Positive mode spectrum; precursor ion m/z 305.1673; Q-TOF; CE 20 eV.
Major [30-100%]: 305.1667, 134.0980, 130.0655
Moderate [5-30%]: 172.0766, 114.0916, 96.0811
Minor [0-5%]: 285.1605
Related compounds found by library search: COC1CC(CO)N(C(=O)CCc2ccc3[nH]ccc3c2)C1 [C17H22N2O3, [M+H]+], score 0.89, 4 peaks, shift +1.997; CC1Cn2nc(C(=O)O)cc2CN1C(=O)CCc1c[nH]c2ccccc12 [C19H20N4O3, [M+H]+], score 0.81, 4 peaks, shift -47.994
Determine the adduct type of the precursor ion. [M+H]+
Formulas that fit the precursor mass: C17H21FN2O2 (+4.3 ppm), C12H21F5N2O (+8.6 ppm), C16H29ClOS (-9.0 ppm); 26 CHNOPSFCl formulas within 10 ppm
Which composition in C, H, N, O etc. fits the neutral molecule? C17H21FN2O2
Assign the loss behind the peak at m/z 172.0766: C9H11N
Can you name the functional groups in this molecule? amide, alcohol, benzene ring, indole, piperidine
Structure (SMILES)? O=C(CCc1ccc2[nH]ccc2c1)N1CCCC(F)(CO)C1
